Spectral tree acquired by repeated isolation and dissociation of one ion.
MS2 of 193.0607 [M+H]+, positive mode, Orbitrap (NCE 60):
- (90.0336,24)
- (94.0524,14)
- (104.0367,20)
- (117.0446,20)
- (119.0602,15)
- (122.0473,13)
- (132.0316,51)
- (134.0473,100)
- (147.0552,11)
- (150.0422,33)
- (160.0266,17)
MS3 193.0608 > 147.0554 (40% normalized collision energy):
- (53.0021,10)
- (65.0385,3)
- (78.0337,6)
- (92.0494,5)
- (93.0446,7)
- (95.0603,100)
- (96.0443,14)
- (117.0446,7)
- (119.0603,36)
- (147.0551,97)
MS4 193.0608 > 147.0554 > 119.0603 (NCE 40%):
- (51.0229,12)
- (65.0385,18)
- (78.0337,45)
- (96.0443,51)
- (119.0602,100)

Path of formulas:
C9H9N2O3+ -(CH2O2)-> C8H7N2O+ -(CO)-> C7H7N2+
{"formula": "C9H8N2O3", "smiles": "COc1ccn2ccnc2c1C(=O)O", "name": "7-METHOXYIMIDAZO[1,2-A]PYRIDINE-8-CARBOXYLIC ACID"}
